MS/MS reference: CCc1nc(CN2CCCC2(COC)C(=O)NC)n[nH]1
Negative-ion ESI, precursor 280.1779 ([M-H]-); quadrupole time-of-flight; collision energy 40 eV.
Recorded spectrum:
strong (>30%): 109.0647 [C7H9O-] 171.1131 [C8H15N2O2-] 112.0771 [C6H10NO-]
medium (5-30%): 121.0518 [C5H5N4-] 149.0831 [C7H9N4-] 191.1297 [C10H15N4-] 149.0923 108.0469 [C6H6NO-] 164.1179 [C9H14N3-] 122.0722 [C6H8N3-] 192.1354
weak (<5%): 92.0510 [C6H6N-]
CCS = 168.5
